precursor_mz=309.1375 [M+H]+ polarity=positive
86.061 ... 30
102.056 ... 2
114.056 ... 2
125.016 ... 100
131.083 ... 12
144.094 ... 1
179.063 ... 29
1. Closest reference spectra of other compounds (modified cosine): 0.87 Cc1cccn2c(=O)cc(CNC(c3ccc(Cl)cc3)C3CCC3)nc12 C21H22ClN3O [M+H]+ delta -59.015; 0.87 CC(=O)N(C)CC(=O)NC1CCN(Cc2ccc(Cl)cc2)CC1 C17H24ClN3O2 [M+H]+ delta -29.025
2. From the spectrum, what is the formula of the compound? C16H21ClN2O2
3. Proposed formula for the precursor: C16H22ClN2O2+
4. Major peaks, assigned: 179.063 C11H12Cl+, 131.083 C5H11N2O2+, 125.016 C7H6Cl+, 86.061 C4H8NO+
5. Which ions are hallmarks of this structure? 125.016 = chlorobenzyl
6. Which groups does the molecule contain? amide; secondary amine; benzene ring; morpholine; aryl chloride
7. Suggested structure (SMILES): O=C(NC1(c2ccc(Cl)cc2)CCCC1)C1CNCCO1
8. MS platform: Bruker timsTOF Pro 2
9. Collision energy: 40 eV
